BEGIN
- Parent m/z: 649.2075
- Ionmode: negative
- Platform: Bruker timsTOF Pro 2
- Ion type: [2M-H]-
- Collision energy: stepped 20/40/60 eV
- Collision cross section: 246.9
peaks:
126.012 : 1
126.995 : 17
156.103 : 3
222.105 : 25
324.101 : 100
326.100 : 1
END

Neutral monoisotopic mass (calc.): 325.1081. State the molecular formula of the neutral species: C16H20ClNO4. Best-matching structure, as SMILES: C1CC(CC(=O)O)CCN(C(=O)COc2ccc(Cl)cc2)C1.
